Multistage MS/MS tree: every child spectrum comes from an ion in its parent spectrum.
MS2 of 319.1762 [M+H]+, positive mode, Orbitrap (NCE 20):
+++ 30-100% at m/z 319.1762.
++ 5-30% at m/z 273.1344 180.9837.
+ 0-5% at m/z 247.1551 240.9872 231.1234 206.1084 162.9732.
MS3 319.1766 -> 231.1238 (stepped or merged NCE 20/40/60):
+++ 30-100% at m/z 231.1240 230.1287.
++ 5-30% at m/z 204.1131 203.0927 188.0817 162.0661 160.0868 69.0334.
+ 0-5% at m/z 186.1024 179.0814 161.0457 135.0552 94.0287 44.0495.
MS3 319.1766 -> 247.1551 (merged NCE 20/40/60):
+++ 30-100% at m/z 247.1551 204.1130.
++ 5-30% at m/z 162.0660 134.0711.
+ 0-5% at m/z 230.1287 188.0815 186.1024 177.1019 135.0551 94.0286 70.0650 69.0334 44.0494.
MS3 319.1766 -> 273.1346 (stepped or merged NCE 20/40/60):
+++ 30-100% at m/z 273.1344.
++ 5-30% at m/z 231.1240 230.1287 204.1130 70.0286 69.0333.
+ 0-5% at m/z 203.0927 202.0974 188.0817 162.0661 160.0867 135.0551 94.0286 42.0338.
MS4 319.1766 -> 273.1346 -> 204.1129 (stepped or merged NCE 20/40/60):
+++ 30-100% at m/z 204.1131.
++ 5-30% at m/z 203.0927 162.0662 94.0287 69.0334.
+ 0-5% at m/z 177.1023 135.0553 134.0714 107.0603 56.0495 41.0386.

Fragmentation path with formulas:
C16H23N4O3+ -(C4H8O2)-> C12H15N4O+
C16H23N4O3+ -(C3H4O2)-> C13H19N4O+
C16H23N4O3+ -(C2H6O)-> C14H17N4O2+ -(C3H3NO)-> C11H14N3O+
{"formula": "C16H22N4O3", "smiles": "CCOC(=O)N1CCN(c2ncc3c(n2)CC(C)CC3=O)CC1"}
